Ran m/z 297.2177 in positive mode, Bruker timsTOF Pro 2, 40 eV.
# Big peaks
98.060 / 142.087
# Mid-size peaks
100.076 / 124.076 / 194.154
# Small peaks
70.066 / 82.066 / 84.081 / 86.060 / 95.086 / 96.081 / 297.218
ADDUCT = [M+H]+
FORMULA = C16H28N2O3
SMILES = O=C1CCCN1CC(O)CN1CCOCC2(CCCC2)C1
